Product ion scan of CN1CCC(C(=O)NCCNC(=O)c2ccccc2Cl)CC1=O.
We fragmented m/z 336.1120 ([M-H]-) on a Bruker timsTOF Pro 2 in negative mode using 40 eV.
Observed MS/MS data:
138.0550	49	C7H8NO2-
155.0823	999	C7H11N2O2-
197.0507	82	C9H10ClN2O-
197.1179	77
